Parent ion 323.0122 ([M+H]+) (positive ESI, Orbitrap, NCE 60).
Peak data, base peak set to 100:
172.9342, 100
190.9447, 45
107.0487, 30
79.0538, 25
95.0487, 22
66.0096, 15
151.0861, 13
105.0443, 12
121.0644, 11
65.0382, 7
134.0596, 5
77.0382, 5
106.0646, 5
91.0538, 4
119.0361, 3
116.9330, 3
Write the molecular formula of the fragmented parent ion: C12H12BrN4O2+
Annotate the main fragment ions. 172.9342 C4H2BrN2O+, 151.0861 C8H11N2O+, 107.0487 C7H7O+, 95.0487 C6H7O+, 79.0538 C6H7+
What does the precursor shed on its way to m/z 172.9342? C8H10N2O
Fingerprint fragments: 91.0538 = benzyl/tropylium, 77.0382 = phenyl
What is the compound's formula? C12H11BrN4O2
Does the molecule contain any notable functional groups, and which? amide; methoxy; benzene ring; pyrazole; aryl bromide
Which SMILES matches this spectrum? COc1ccccc1C=NNC(=O)c1[nH]ncc1Br
